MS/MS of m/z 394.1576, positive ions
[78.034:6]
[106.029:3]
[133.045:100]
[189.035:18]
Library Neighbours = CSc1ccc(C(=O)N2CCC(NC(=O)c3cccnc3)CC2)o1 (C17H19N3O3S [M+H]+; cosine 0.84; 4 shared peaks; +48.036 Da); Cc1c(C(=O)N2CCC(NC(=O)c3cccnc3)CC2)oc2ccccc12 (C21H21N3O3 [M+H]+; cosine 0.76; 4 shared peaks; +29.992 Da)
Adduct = [M+H]+
Candidate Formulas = C14H27N5O4S2 (-0.3 ppm), C12H28ClN3O9 (-2.8 ppm), C15H25F5NO3P (+2.8 ppm), C22H20FN3O3 (+3.7 ppm), C14H30ClF2N3OS2 (+4.2 ppm); 117 CHNOPSFCl formulas within 10 ppm
Formula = C22H20FN3O3
Fragments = 189.035 C11H6FO2+; 133.045 C9H6F+; 106.029 C6H4NO+; 78.034 C5H4N+
Smiles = C1CN(C(=O)c2ccc(-c3ccc(F)cc3)o2)CCC1NC(=O)c1cccnc1
Name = N-{1-[5-(4-fluorophenyl)furan-2-carbonyl]piperidin-4-yl}pyridine-3-carboxamide
Instrument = Bruker timsTOF Pro 2
Collision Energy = 60 eV
Ccs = 190.7
